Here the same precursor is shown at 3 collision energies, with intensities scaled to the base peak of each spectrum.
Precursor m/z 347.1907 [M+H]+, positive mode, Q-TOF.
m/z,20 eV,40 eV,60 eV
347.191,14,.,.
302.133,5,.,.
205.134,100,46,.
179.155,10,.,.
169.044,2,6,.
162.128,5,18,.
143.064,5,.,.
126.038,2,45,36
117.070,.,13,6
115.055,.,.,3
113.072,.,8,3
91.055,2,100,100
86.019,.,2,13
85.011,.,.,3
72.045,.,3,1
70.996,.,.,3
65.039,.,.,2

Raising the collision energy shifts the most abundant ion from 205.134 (C12H17N2O+) to 91.055 (C7H7+).
fragments: 205.134 C12H17N2O+, 179.155 C11H19N2+, 162.128 C11H16N+, 126.038 C6H8NS+, 117.070 C9H9+, 91.055 C7H7+
formula: C18H26N4OS
smiles: Cc1nc(CNC(=O)NCC(Cc2ccccc2)N(C)C)sc1C
name: 3-[(4,5-dimethyl-1,3-thiazol-2-yl)methyl]-1-[2-(dimethylamino)-3-phenylpropyl]urea
